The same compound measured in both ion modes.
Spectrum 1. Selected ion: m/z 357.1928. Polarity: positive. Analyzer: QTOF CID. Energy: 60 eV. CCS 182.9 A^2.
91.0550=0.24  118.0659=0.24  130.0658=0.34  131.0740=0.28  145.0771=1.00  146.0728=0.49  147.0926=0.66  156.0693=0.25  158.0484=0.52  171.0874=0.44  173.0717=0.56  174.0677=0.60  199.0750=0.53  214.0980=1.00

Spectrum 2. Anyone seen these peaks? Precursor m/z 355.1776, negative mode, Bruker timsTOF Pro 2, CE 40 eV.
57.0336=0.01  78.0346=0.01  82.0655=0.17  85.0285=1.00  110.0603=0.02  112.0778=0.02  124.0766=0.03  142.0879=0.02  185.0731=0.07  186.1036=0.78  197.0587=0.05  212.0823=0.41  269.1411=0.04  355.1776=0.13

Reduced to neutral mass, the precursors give 356.1855 from 357.1928 as [M+H]+, 356.1849 from 355.1776 as [M-H]-.
1. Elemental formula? C19H24N4O3
2. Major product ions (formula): from the [M-H]- precursor, 212.0823 C12H10N3O-, 186.1036 C11H12N3-, 185.0731 C11H9N2O-, 85.0285 C4H5O2-, 82.0655 C5H8N-
3. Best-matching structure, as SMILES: Cc1ccc(-n2nc(C)cc2NC(=O)N2CCOC3(CCOC3)C2)cc1
